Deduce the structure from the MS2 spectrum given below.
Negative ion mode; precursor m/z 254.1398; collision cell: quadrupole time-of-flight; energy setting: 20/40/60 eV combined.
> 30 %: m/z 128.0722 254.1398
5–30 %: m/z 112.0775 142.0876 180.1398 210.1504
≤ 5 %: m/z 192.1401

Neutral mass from [M-H]-: 254.1398 + 1.0073 = 255.1471 Da.
9 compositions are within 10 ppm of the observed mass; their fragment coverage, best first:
C13H21NO4 +0.1 ppm, 100%
C7H22N5O3P +4.1 ppm, 98%
C11H20F3NO2 +9.7 ppm, 70%
Result: C13H21NO4 explains the most MS/MS signal at +0.1 ppm, RDBE 4.
Explaining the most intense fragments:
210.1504 C12H20NO2-, loss of carbon dioxide (CO2)
180.1398 C11H18NO-, loss of C2H2O3
142.0876 C7H12NO2-, loss of C6H8O2
128.0722 C6H10NO2-, loss of C7H10O2
112.0775 C6H10NO-, loss of C7H10O3
Proposed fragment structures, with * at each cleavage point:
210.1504 *C1(C)CCN(C(=O)CC2CCOCC2)C1
142.0876 *N(*)C(=O)CC1CCOCC1
128.0722 *N1CCC(C)(C(=O)O)C1
Candidate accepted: CC1(C(=O)O)CCN(C(=O)CC2CCOCC2)C1, C13H21NO4.
